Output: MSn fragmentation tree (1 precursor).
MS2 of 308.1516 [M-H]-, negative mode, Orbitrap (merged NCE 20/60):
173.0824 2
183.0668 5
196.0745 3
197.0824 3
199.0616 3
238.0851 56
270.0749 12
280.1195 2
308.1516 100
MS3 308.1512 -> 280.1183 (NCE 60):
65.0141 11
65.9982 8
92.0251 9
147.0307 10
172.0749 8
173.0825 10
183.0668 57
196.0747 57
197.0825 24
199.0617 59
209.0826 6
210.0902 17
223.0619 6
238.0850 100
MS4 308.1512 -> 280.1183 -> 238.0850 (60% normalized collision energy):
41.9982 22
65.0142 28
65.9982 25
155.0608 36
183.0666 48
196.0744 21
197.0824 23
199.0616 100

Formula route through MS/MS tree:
C17H18N5O- -(C2H4)-> C15H14N5O- -(C2H4N)-> C13H10N4O-
FORMULA	C17H19N5O
NAME	2-(3-METHYLPHENYL)-5-[(PYRROLIDIN-1-YL)METHYL]-4H,7H-[1,2,4]TRIAZOLO[1,5-A]PYRIMIDIN-7-ONE
SMILES	Cc1cccc(-c2nc3nc(CN4CCCC4)cc(=O)n3[nH]2)c1
